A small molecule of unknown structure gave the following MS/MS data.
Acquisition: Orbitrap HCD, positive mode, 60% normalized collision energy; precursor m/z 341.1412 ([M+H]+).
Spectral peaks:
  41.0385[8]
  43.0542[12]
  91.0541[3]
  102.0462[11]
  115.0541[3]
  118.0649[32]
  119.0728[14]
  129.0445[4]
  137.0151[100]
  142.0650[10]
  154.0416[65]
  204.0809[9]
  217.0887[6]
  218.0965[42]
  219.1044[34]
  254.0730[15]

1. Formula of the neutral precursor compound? C20H21ClN2O
2. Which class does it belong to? Indoles and derivatives / Indoles
3. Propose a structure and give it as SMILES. N(CC(c1ccccc1Cl)c1c[nH]c2ccccc12)C(=O)C(C)C
